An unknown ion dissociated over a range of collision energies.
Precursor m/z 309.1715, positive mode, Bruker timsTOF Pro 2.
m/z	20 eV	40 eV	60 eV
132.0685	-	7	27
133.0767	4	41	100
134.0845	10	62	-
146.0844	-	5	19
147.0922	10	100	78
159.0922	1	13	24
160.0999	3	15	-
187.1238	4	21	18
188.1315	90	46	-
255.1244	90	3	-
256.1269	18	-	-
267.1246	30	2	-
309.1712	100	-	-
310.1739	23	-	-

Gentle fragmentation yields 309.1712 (C18H21N4O+) as the main ion, while stronger fragmentation makes 133.0767 (C8H9N2+) the main ion.
ADDUCT: [M+H]+
FRAGMENTS: 267.1246 C15H15N4O+; 255.1244 C14H15N4O+; 188.1315 C12H16N2+; 187.1238 C12H15N2+; 160.0999 C10H12N2+; 159.0922 C10H11N2+; 147.0922 C9H11N2+; 146.0844 C9H10N2+
FORMULA: C18H20N4O
SMILES: Cc1nccc(C(=O)N2CCN(CC3CC3)c3ccccc32)n1
NAME: 1-(cyclopropylmethyl)-4-(2-methylpyrimidine-4-carbonyl)-1,2,3,4-tetrahydroquinoxaline
